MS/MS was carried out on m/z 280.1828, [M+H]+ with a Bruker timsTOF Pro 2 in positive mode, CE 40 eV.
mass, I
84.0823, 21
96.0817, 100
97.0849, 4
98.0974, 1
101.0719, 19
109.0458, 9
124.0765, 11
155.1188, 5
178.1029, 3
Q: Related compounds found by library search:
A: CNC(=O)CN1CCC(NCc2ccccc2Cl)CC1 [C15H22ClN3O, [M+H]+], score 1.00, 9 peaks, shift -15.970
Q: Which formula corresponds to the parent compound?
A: C15H22FN3O
Q: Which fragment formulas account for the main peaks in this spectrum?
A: 155.1188 C8H15N2O+; 124.0765 C7H10NO+; 109.0458 C7H6F+; 101.0719 C4H9N2O+; 96.0817 C6H10N+; 84.0823 C5H10N+
Q: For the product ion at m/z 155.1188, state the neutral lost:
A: C7H8FN
Q: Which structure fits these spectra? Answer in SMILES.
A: CNC(=O)CN1CCC(NCc2ccccc2F)CC1
Q: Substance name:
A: 2-(4-{[(2-fluorophenyl)methyl]amino}piperidin-1-yl)-N-methylacetamide
